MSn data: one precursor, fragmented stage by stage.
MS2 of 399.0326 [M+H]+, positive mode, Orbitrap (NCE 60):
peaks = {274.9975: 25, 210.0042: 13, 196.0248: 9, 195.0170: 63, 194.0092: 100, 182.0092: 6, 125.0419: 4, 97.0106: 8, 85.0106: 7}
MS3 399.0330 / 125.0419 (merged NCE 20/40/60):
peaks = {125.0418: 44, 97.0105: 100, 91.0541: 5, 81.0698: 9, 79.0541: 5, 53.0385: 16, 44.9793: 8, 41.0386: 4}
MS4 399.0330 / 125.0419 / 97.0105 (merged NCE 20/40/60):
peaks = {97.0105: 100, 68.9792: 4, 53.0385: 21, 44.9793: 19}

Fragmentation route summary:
C16H19N2O2S4+, minus C9H10N2O2S3 gives C7H9S+, minus C2H4 gives C5H5S+
Q: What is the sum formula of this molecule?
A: C16H18N2O2S4
Q: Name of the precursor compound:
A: 5-(4-ETHYL-1,3-THIAZOL-2-YL)-N-[1-(THIOPHEN-2-YL)PROPYL]THIOPHENE-2-SULFONAMIDE
Q: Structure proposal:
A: CCc1csc(-c2ccc(S(=O)(=O)NC(CC)c3cccs3)s2)n1
